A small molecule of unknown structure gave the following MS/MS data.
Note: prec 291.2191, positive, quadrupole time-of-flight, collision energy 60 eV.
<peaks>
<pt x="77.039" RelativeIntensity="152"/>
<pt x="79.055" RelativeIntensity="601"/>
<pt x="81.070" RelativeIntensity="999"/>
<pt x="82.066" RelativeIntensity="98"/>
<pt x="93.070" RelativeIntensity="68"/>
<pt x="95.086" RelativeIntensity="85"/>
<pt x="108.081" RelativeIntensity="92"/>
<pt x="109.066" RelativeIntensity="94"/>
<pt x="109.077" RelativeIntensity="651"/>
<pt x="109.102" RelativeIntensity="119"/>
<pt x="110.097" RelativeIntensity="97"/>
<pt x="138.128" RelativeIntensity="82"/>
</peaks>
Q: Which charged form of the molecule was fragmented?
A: [M+H]+
Q: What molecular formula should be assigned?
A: C16H26N4O
Q: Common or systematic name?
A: 3-methyl-N-[2-(1-methyl-1H-pyrazol-4-yl)ethyl]-octahydro-1H-indole-1-carboxamide
Q: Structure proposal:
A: CC1CN(C(=O)NCCc2cnn(C)c2)C2CCCCC12
